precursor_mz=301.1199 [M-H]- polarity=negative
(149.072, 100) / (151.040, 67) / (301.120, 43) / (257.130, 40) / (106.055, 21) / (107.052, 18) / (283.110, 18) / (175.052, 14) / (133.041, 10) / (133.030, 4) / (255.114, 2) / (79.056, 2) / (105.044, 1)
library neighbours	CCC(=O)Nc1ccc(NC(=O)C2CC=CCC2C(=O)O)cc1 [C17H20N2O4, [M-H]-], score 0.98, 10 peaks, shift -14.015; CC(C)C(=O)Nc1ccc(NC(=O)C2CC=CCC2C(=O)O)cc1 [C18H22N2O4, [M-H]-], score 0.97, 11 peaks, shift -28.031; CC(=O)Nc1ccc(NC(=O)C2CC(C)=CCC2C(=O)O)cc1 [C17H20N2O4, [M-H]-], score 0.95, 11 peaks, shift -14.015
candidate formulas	C16H18N2O4 (+1.7 ppm), C8H23ClN6O2S (-6.6 ppm), C9H23N2O7P (+9.6 ppm); 41 CHNOPSFCl formulas within 10 ppm
formula	C16H18N2O4
smiles	CC(=O)Nc1ccc(NC(=O)C2CC=CCC2C(=O)O)cc1
instrument	Bruker timsTOF Pro 2
collision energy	stepped 20/40/60 eV
ccs	176.7
